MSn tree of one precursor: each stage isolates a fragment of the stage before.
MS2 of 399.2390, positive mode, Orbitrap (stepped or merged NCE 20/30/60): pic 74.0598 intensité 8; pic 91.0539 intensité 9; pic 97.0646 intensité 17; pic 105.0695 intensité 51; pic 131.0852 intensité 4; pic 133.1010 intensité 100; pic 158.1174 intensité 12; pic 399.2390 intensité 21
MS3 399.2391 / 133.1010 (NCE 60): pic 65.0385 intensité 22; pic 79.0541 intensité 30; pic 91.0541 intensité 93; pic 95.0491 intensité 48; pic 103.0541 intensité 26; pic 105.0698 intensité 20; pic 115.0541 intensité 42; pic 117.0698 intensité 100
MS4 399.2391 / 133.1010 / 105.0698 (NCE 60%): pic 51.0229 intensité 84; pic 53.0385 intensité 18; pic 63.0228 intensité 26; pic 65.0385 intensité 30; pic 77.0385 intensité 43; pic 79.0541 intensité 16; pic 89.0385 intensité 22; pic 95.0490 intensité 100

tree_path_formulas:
C22H31N4O3+, minus C12H18N4O3 gives C10H13+, minus C2H4 gives C8H9+
Adduct: [M+H]+
Formula: C22H30N4O3
Smiles: CC(C)c1ccc(Cn2nccc2NC(=O)N2CCOC3(CCCOC3)C2)cc1
